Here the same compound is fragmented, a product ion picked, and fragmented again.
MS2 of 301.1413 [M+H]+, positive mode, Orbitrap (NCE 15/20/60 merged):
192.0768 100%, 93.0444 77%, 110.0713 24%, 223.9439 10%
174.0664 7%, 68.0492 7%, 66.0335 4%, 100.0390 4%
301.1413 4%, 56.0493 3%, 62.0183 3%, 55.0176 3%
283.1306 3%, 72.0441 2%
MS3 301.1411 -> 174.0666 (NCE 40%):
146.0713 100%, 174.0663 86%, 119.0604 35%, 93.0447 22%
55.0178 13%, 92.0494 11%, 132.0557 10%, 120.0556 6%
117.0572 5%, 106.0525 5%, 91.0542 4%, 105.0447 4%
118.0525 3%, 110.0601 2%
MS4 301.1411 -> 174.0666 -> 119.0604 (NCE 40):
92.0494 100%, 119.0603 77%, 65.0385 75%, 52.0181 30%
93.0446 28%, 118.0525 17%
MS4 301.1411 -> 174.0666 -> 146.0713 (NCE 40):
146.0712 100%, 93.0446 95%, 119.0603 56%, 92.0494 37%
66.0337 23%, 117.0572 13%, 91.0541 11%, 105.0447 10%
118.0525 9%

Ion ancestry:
C14H17N6O2+ -(C5H9N3O)-> C9H8N3O+ -(C2HNO)-> C7H7N2+
C14H17N6O2+ -(C5H9N3O)-> C9H8N3O+ -(CO)-> C8H8N3+
1. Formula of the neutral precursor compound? C14H16N6O2
2. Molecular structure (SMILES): O=C(CCC(=O)NN=Cc1ccc[nH]1)NN=Cc1ccc[nH]1
